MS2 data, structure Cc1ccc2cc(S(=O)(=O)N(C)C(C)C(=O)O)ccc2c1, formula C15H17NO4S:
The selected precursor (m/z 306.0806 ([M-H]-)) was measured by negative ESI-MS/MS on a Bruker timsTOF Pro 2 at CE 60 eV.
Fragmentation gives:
63.963/0.10 [O2S-]
64.971/0.08 [HO2S-]
77.966/0.03
93.997/0.14 [CH4NO2S-]
128.062/0.04 [C10H8-]
141.070/0.75 [C11H9-]
156.058/0.24
157.066/1.00
159.027/0.06 [C10H7S-]
160.034/0.08 [C10H8S-]
168.082/0.07
170.098/0.16
234.061/0.03 [C12H12NO2S-]
